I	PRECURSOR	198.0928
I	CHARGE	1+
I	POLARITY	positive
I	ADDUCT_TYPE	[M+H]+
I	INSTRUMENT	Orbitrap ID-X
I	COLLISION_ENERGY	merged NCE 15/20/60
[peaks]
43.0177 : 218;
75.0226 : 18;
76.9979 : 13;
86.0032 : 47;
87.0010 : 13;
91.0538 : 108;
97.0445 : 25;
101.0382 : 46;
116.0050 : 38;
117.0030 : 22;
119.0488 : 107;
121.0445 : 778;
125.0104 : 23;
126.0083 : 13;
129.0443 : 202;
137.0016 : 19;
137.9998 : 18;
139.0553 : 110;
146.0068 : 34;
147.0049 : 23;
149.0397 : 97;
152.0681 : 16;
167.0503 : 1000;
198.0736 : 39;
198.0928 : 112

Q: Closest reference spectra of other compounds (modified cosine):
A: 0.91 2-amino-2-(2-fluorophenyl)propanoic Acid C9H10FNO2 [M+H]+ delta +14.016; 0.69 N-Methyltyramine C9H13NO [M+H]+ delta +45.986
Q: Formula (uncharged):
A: C10H12FNO2
Q: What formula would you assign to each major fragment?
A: 167.0503 C9H8FO2+; 139.0553 C8H8FO+; 121.0445 C8H6F+; 119.0488 C8H7O+; 43.0177 C2H3O+
Q: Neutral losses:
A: CH5N (methylamine) to 167.0503
Q: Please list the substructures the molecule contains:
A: carboxylic acid; secondary amine; benzene ring; aryl fluoride
Q: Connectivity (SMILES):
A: c1cc(F)ccc1C(C)(NC)C(=O)O
Q: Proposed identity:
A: 2-(4-fluorophenyl)-2-(methylamino)propanoic acid
